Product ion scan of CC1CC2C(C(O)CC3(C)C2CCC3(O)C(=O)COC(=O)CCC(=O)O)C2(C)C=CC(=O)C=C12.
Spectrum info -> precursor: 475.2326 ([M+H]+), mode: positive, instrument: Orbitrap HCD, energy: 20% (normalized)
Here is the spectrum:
peak_list = {
    101.0229: (40, "C4H5O3+"),
    135.0799: (60, "C9H11O+"),
    149.0955: (13, "C10H13O+"),
    161.0956: (100, "C11H13O+"),
    165.0905: (17, "C10H13O2+"),
    185.0956: (41, "C13H13O+"),
    187.1113: (27, "C13H15O+"),
    211.1113: (17, "C15H15O+"),
    213.1269: (13, "C15H17O+"),
    237.1269: (16, "C17H17O+"),
    251.1422: (41, "C18H19O+"),
    253.1580: (71, "C18H21O+"),
    277.1581: (13, "C20H21O+"),
    279.1377: (19, "C19H19O2+"),
    279.1741: (34, "C20H23O+"),
    293.1898: (26, "C21H25O+"),
    303.1740: (47, "C22H23O+"),
    321.1844: (82, "C22H25O2+"),
    339.1949: (44, "C22H27O3+"),
    457.2216: (15, "C26H33O7+")
}
